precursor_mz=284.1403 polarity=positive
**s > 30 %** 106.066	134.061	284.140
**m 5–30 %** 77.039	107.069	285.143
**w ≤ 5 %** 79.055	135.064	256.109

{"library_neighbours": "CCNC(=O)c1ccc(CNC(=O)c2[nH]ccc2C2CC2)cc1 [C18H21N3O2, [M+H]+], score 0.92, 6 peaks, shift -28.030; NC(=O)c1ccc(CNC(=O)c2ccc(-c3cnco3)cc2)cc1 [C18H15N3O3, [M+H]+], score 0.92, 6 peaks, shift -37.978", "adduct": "[M+H]+", "neutral_mass": "283.1321", "formula": "C16H17N3O2", "groups": "amide; benzene ring; pyrimidine", "smiles": "c1cc(C(N)=O)ccc1Cn1cnc(C2CCC2)cc1=O", "instrument": "Bruker timsTOF Pro 2", "collision_energy": "stepped 20/40/60 eV", "ccs": "176.1"}
